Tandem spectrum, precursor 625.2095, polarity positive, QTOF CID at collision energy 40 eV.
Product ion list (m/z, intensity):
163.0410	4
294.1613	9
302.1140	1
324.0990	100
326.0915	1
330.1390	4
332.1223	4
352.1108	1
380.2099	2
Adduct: [2M+Na]+
Formula: C12H19N3O4S
Smiles: Cc1nn(C)c(C)c1S(=O)(=O)N1CC(C)C(C(=O)O)C1
